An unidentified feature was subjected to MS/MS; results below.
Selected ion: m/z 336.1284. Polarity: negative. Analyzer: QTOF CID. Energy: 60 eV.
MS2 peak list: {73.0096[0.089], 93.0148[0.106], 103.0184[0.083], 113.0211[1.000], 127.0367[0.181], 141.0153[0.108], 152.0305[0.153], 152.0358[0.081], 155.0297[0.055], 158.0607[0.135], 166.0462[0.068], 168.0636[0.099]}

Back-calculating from [M-H]-, 336.1284 + 1.0073 yields a neutral mass of 337.1357 Da.
Within 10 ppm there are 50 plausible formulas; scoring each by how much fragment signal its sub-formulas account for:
C15H17F2N5O2 +1.9 ppm, 100%
C10H18ClF2N9 +4.5 ppm, 95%
C11H24N5O3PS +5.7 ppm, 100%
C10H20FN7O3S +7.2 ppm, 95%
Parsimony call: C15H17F2N5O2 (+1.9 ppm, RDBE 9) beats C11H24N5O3PS, which covers the fragments equally but needs more heteroatom kinds.
Product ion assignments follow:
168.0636 C9H8F2N-, loss of C6H8N4O2
166.0462 C9H6F2N-, loss of C6H10N4O2
158.0607 C10H8NO-, loss of C5H8F2N4O
152.0305 C8H4F2N-, loss of C7H12N4O2
141.0153 C7H3F2O-, loss of C8H13N5O
127.0367 C7H5F2-, loss of C8H11N5O2
113.0211 C6H3F2-, loss of C9H13N5O2
103.0184 C7H3O-, loss of C8H13F2N5O
93.0148 C6H2F-, loss of C9H14FN5O2
Proposed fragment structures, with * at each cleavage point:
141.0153 *OC(*)c1ccc(F)c(F)c1
127.0367 *C(*)c1ccc(F)c(F)c1
113.0211 *c1ccc(F)c(F)c1
Record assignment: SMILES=Cn1ncnc1CNC(=O)N1CCOC(c2ccc(F)c(F)c2)C1; formula=C15H17F2N5O2
